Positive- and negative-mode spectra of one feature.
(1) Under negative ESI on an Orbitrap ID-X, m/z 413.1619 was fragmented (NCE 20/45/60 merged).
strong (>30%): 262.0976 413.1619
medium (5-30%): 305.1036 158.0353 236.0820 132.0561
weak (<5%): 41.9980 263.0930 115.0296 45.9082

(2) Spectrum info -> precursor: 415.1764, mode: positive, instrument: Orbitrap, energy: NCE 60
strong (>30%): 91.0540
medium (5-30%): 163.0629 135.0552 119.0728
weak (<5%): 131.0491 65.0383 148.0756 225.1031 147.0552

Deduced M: 414.1692 from 413.1619 as [M-H]-, 414.1691 from 415.1764 as [M+H]+.
Question: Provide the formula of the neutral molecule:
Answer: C24H22N4O3
Question: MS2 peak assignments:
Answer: from the [M-H]- precursor, 305.1036 C17H13N4O2-; 262.0976 C16H12N3O-; 236.0820 C14H10N3O-; 158.0353 C8H4N3O-; 132.0561 C7H6N3-
Question: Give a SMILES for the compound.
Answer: CC(NC(=O)OCc1ccccc1)c1ccc(C(=O)Nc2ccnc3[nH]ccc23)cc1
